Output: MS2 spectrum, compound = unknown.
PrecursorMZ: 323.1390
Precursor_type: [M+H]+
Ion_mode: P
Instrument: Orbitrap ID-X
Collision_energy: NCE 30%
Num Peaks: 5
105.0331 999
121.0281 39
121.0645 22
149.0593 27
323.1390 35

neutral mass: 322.1317
precursor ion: C19H19N2O3+
formula: C19H18N2O3
rdbe: 12
smiles: N#CCCN(CC1COc2ccccc2O1)C(=O)c1ccccc1
